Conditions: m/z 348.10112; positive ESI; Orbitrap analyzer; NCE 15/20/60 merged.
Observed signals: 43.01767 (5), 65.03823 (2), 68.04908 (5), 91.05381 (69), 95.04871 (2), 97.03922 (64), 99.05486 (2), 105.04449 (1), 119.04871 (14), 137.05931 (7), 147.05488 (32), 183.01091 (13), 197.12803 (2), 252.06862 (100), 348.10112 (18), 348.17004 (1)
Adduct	[M+H]+
Neutral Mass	347.0940
Precursor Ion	C16H18N3O4S+
Fragments	252.06862 C12H14NO3S+; 147.05488 C8H7N2O+; 119.04871 C8H7O+; 97.03922 C4H5N2O+; 91.05381 C7H7+
Formula	C16H17N3O4S
Rdbe	10
Groups	ketone; sulfonamide; benzene ring; pyrrolidine; pyrimidine
Smiles	CC(=O)c1ccc(S(=O)(=O)N2CCC(Oc3ncccn3)C2)cc1
